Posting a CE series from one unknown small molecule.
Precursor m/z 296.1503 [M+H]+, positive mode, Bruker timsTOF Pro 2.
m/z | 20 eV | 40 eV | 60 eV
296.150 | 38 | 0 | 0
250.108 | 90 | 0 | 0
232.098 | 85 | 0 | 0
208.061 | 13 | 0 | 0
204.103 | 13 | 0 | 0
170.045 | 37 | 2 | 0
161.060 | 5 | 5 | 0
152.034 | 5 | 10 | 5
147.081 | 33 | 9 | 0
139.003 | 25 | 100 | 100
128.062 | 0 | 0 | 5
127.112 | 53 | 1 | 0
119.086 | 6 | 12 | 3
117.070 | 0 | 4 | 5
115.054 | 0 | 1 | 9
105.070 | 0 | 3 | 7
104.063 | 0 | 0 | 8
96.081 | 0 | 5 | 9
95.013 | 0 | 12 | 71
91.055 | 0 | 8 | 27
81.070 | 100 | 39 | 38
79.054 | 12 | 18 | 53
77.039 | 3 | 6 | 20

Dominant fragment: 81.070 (C6H9+) at low energy, 139.003 (C6H3O4+) at high energy.
Deduce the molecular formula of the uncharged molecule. C15H21NO5. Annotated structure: CCOC1CC(N(C)C(=O)c2ccc(C(=O)O)o2)C1(C)C.
